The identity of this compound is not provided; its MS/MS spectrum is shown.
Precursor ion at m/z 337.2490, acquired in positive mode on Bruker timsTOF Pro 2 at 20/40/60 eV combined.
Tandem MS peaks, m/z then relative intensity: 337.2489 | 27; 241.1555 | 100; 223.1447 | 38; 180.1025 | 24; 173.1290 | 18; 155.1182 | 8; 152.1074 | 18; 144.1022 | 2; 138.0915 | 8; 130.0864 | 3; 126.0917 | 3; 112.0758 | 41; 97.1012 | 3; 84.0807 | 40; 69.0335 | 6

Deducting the [M+H]+ adduct from the precursor gives 337.2490 - 1.0073 = 336.2417 Da.
Mass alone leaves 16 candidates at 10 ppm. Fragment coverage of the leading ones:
C12H32N8OS -0.8 ppm, 84%
C19H32N2O3 +1.3 ppm, 100%
C17H34F2N2S +1.9 ppm, 46%
C15H28N8O +9.3 ppm, 41%
C19H32N2O3 explains the most fragment signal, so it is taken as the formula (+1.3 ppm, 5 rings plus double bonds).
Formulas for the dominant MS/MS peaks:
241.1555 C12H21N2O3+, loss of C7H12
223.1447 C12H19N2O2+, loss of C7H14O
180.1025 C10H14NO2+, loss of C9H19NO
112.0758 C6H10NO+, loss of C13H23NO2
84.0807 C5H10N+, loss of C14H23NO3; tetrahydropyridinium (piperidine type)
Candidate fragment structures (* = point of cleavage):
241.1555 *OCCNC(=O)C1CCCN(C(=O)C2CC2)C1
223.1447 *CCNC(=O)C1CCCN(C(=O)C2CC2)C1
180.1025 *C(=O)C1CCCN(C(=O)C2CC2)C1
84.0807 *C1CCCN(*)C1
So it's C1CCCC(OCCNC(=O)C2CCCN(C(=O)C3CC3)C2)CC1, which fits C19H32N2O3.
